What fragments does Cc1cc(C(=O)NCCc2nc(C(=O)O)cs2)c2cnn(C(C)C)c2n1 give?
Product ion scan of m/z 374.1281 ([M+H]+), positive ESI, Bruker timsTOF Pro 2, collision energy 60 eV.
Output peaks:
MZ           Relative     annotation
======================================
133.064      100
189.078      22           C9H9N4O+
132.056      22           C7H6N3+
138.001      19           C6H4NOS+
177.078      14           C8H9N4O+
175.111      14
112.022      11           C5H6NS+
105.045      5
160.051      5            C8H6N3O+
215.093      5            C11H11N4O+
192.060      5
187.098      5            C10H11N4+
